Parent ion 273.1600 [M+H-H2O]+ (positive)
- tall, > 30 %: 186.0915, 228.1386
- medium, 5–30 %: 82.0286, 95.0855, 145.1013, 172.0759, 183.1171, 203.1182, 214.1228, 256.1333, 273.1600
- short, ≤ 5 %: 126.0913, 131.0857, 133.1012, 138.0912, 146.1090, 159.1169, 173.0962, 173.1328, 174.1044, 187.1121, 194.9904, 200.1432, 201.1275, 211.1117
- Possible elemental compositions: C16H22N2O3 (+0.8 ppm), C9H22N8OS (-1.5 ppm), C14H27O4P (-4.9 ppm); 7 CHNOPSFCl formulas within 5 ppm
- Neutral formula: C16H22N2O3
- SMILES: CC(=CC=CC=CCc1cnco1)C(O)C(C)(C)C(N)=O
- Assigned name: Phthoxazolin
- Exam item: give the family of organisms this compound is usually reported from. Streptomycetaceae
- Instrument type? Orbitrap ID-X
- Collision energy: 20% (normalized)
